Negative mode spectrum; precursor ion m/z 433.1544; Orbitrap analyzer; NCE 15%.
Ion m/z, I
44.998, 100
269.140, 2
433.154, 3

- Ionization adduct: [M+HCOO]-
- Monoisotopic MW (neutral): 388.1569
- Which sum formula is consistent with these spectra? C19H24N4O3S
- Molecular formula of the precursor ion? C20H25N4O5S-
- Identify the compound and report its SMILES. C1CC1N(C(=O)C1CCN(c2ccc(C#N)cn2)CC1)C1CCS(=O)(=O)C1
